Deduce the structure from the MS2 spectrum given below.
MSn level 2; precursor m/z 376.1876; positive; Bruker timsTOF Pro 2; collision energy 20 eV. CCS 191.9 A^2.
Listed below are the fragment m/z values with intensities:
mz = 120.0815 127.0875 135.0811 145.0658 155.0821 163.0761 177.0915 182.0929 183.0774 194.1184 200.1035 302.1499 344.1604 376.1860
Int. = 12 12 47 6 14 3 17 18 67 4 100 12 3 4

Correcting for [M+H]+, the parent compound comes out at 376.1876 - 1.0073 = 375.1803 Da.
Mass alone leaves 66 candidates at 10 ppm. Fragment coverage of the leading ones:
C19H25N3O5 +2.4 ppm, 100%
C17H27F2N3O2S +3.0 ppm, 100%
C17H22FN7O2 -4.2 ppm, 100%
C13H26N7O4P +5.2 ppm, 100%
Parsimony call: C19H25N3O5 (+2.4 ppm, RDBE 9) beats C17H22FN7O2, which covers the fragments equally but needs more heteroatom kinds.
Interpreting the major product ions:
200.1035 C8H14N3O3+, loss of C11H12O2
183.0774 C8H11N2O3+, loss of C11H15NO2
182.0929 C8H12N3O2+, loss of C11H14O3
177.0915 C11H13O2+, loss of C8H13N3O3
135.0811 C9H11O+, loss of C10H15N3O4
Fragment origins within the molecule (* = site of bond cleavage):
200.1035 *NC(=O)CN1CCN(CC)C(=O)C1=O
183.0774 *C(=O)CN1CCN(CC)C(=O)C1=O
177.0915 *C(CC(=O)OC)c1ccc(C)cc1
This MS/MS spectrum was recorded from CCN1CCN(CC(=O)NC(CC(=O)OC)c2ccc(C)cc2)C(=O)C1=O, which has the formula C19H25N3O5.
